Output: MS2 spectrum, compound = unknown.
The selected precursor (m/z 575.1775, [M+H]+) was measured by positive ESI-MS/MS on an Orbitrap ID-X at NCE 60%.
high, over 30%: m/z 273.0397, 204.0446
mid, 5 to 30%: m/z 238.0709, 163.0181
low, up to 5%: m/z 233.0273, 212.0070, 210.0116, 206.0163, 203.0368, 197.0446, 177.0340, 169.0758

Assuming [M+H]+, what neutral mass results? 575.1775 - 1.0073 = 574.1702 Da.
371 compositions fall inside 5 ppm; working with C27H26ClF3N6O3 (-0.8 ppm; RDBE 16).
Taking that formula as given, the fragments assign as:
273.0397 C12H9ClF3N2+, loss of C15H18N4O3
203.0368 C11H8ClN2+, loss of C16H19F3N4O3
Fragment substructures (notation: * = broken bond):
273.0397 *C(c1ccc(Cl)cc1-n1ccc(C)n1)C(F)(F)F
203.0368 *C(*)c1ccc(Cl)cc1-n1ccc(C)n1
Which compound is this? Telotristat ethyl, C27H26ClF3N6O3, SMILES CCOC(=O)C(N)Cc1ccc(-c2cc(OC(c3ccc(Cl)cc3-n3ccc(C)n3)C(F)(F)F)nc(N)n2)cc1.
